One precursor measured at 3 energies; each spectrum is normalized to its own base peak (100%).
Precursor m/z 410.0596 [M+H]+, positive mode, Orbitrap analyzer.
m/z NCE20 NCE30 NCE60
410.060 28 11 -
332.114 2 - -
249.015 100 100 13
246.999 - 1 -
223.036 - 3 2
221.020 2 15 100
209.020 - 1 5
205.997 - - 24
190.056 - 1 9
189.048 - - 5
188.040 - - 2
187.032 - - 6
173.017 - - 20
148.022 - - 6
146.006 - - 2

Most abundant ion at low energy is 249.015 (C11H9N2OS2+); at high energy it is 221.020 (C10H9N2S2+).
Fragment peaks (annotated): 249.015 C11H9N2OS2+, 221.020 C10H9N2S2+, 205.997 C9H6N2S2+, 173.017 C9H5N2S+. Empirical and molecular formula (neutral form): C18H14F3N3OS2. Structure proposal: O=C(CSc1ncnc2sc3c(c12)CCC3)Nc1cccc(C(F)(F)F)c1. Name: 2-(6,7-dihydro-5H-cyclopenta[4,5]thieno[2,3-d]pyrimidin-4-ylsulfanyl)-N-[3-(trifluoromethyl)phenyl]acetamide.
